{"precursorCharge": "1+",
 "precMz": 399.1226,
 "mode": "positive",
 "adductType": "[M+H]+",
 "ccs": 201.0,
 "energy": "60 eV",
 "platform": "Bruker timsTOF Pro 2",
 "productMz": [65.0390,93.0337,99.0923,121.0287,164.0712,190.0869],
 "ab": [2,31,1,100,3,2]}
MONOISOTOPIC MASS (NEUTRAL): 398.1146. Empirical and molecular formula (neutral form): C20H19ClN4O3. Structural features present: amide, phenol, tertiary amine, benzene ring, piperazine, aryl chloride. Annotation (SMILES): O=C(c1cccc(O)c1)N1CCN(Cc2nnc(-c3ccccc3Cl)o2)CC1.
